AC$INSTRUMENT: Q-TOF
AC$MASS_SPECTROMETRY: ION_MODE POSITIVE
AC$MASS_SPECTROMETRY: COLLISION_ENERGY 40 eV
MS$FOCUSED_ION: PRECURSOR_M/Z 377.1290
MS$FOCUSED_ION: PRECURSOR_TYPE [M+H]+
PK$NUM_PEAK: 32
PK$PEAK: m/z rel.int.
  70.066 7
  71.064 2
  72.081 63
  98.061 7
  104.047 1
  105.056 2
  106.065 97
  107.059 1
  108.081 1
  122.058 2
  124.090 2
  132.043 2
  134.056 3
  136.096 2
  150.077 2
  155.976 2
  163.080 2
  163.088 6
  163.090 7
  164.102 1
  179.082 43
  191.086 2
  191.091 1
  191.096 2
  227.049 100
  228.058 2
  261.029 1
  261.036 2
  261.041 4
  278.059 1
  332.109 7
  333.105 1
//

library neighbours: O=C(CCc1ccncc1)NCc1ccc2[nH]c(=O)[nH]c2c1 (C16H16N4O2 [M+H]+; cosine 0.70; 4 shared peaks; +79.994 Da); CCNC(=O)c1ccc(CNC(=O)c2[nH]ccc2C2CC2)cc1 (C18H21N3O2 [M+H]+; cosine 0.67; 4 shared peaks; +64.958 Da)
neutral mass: 376.1205
formula: C17H20N4O4S
fragments: 332.109 C16H18N3O3S+, 227.049 C9H11N2O3S+, 106.065 C7H8N+, 72.081 C4H10N+, 70.066 C4H8N+
diagnostic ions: 70.066 = pyrrolinium (proline/pyrrolidine immonium)
rdbe: 10
smiles: c1(NS(=O)(=O)c2c[nH]c(C(=O)N3CCCC3)c2)ccc(CC(N)=O)cc1
